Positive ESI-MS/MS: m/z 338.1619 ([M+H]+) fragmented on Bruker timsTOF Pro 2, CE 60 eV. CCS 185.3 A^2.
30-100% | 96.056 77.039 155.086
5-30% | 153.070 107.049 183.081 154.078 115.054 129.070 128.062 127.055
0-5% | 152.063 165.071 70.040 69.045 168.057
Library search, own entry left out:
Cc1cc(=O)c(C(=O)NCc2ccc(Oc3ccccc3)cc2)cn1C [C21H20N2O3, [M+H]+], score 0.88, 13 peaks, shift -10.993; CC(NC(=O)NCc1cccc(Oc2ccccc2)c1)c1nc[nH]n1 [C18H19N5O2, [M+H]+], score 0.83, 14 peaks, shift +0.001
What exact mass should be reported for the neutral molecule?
337.1539
Which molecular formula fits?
C18H19N5O2
Compound:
1-[(4-phenoxyphenyl)methyl]-3-[1-(1H-1,2,4-triazol-3-yl)ethyl]urea
Compound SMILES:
CC(NC(=O)NCc1ccc(Oc2ccccc2)cc1)c1nc[nH]n1
